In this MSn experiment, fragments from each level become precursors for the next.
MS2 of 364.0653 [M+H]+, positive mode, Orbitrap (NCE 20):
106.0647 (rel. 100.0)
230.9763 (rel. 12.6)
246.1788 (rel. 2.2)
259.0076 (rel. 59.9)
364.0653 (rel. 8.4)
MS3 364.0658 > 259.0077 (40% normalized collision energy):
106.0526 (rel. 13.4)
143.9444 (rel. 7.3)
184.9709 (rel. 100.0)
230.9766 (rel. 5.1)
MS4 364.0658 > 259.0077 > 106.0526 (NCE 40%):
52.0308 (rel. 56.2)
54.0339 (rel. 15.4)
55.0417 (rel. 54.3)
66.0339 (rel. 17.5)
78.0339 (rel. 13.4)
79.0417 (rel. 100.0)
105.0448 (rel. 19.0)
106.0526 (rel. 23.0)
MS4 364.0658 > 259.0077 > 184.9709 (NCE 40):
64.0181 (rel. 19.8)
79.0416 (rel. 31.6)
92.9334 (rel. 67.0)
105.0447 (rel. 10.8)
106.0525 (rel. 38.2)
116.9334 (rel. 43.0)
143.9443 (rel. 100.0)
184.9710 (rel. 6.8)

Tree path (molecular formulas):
C16H19BrN3O2+ -(C7H7N)-> C9H12BrN2O2+ -(C3H6O2)-> C6H6BrN2+
So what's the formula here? C16H18BrN3O2
What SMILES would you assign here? CCOC(=O)c1nc(N(C)CCc2ccccn2)ccc1Br
